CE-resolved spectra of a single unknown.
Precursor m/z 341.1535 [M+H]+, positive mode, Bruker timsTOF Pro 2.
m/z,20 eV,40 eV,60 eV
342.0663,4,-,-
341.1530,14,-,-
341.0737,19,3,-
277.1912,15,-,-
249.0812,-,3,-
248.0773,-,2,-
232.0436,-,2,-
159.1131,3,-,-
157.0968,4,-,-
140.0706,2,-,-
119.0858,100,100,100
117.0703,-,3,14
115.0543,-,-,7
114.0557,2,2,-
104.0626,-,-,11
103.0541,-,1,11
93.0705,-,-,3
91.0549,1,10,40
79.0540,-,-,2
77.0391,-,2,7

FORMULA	C16H24N2O4S
SMILES	Cc1cccc(C)c1CS(=O)(=O)NC1CCN(CC(=O)O)CC1
